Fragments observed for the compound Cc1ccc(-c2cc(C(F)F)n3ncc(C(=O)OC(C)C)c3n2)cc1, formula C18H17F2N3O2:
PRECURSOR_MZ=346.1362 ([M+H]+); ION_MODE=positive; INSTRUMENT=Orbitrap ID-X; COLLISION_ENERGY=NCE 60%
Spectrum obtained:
147.0599 ; intensité 3
154.0647 ; intensité 5
174.0711 ; intensité 8
211.0663 ; intensité 3
231.0726 ; intensité 3
238.0776 ; intensité 3
276.0944 ; intensité 20
286.0790 ; intensité 13
304.0892 ; intensité 100
